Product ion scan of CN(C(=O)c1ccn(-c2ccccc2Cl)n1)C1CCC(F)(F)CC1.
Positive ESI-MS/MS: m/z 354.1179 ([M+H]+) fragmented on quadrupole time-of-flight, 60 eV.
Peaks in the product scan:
111.0004 8
114.0346 10
115.0423 12
141.0456 12
142.0531 91
150.0114 9
170.0484 5
205.0168 100 C10H6ClN2O+
